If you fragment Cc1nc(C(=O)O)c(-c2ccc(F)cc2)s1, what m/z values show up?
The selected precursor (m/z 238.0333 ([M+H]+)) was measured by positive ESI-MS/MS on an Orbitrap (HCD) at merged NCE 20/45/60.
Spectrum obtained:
Tall (30-100%): 107.0291 / 151.0012 / 238.0330 [C11H9FNO2S+] | Medium (5-30%): 58.9949 | Short (0-5%): 134.0400 / 177.0044 [C9H4FNS+] / 178.9960 / 192.0277 [C10H7FNS+] / 220.0228 [C11H7FNOS+]
